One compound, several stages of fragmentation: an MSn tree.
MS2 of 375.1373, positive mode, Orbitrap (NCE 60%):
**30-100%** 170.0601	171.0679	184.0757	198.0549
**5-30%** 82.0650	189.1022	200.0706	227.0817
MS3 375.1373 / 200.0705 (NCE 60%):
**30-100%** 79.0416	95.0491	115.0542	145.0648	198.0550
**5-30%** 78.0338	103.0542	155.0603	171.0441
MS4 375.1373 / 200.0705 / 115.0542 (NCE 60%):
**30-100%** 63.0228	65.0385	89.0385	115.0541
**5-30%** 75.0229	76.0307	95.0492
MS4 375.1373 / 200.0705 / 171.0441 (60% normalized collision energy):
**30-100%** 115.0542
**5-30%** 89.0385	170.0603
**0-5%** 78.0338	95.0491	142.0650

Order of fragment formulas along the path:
C19H23N2O4S+, minus C7H13NO2S gives C12H10NO2+, minus CH3N gives C11H7O2+
ADDUCT	[M+H]+
FORMULA	C19H22N2O4S
SMILES	CCS(=O)(=O)C1CCN(C(=O)c2cnccc2Oc2ccccc2)CC1
